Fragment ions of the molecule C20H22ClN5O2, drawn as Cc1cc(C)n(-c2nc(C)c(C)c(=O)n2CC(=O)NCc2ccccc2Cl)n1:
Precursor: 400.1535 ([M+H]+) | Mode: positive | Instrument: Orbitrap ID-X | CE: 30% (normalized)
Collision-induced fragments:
> 30 %:
219.1240 [C11H15N4O+]	231.1239 [C12H15N4O+]	259.1188 [C13H15N4O2+]	400.1531 [C20H23ClN5O2+]
5–30 %:
109.0758 [C6H9N2+]	125.0149 [C7H6Cl+]	182.0361 [C9H9ClNO+]	189.0630
